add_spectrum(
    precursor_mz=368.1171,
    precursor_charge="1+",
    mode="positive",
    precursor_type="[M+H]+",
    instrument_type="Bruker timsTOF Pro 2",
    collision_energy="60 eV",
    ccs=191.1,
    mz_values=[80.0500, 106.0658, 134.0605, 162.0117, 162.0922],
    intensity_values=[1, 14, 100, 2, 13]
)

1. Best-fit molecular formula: C20H18ClN3O2
2. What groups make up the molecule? amide, benzene ring, pyridine, aryl chloride
3. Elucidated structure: c1cc(C(=O)NC2CCCOC2c2ccncc2)c2cccnc2c1Cl
